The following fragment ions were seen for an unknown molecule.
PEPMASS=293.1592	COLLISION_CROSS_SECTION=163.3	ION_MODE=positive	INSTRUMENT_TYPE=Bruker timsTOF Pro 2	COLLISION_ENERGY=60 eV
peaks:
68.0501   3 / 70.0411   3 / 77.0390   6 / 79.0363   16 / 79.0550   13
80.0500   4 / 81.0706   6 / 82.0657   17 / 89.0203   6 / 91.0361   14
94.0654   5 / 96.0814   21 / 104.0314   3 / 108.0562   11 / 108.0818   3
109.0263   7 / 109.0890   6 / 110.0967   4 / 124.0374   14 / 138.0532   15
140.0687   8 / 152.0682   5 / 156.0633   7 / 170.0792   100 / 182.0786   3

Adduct [M+H]+ -> M = 293.1592 - 1.0073 = 292.1519 Da
Formula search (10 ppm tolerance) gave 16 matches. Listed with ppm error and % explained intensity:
C12H19F3N4O +2.8 ppm, 99%
C10H16N10O +3.7 ppm, 87%
C14H20N4O3 -5.5 ppm, 87%
C9H20N6O5 +8.2 ppm, 84%
In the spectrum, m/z 79.0363 is attributed to C3H5F2+ from C12H19F3N4O, which C10H16N10O cannot reproduce.
The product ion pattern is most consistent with C12H19F3N4O (mass error +2.8 ppm, RDBE 4).
Sub-formulas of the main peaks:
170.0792 C6H11F3NO+, loss of C6H9N3
156.0633 C5H9F3NO+, loss of C7H11N3
140.0687 C5H9F3N+, loss of C7H11N3O
138.0532 C5H7F3N+, loss of C7H13N3O
124.0374 C4H5F3N+, loss of C8H15N3O
96.0814 C6H10N+, loss of C6H10F3N3O
91.0361 C4H5F2+, loss of C8H15FN4O
82.0657 C5H8N+, loss of C7H12F3N3O
79.0363 C3H5F2+, loss of C9H15FN4O
It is 1,1,1-trifluoro-2-methyl-3-{3-[(1H-1,2,4-triazol-1-yl)methyl]piperidin-1-yl}propan-2-ol, C12H19F3N4O; SMILES string C(F)(F)(F)C(C)(O)CN1CCCC(Cn2cncn2)C1.
